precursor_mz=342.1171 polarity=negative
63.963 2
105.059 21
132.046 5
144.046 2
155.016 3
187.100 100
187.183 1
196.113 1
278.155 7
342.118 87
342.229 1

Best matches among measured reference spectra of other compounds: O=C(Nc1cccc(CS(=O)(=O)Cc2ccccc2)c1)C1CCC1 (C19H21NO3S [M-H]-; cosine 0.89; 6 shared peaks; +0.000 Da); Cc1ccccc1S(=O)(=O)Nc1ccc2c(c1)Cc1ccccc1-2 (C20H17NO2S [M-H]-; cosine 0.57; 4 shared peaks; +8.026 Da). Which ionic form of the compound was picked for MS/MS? [M-H]-. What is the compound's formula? C19H21NO3S. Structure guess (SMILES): c1cccc(CS(=O)(=O)Cc2cccc(NC(=O)C3CC3C)c2)c1. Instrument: Bruker timsTOF Pro 2. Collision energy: 20/40/60 eV combined. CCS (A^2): 182.9.
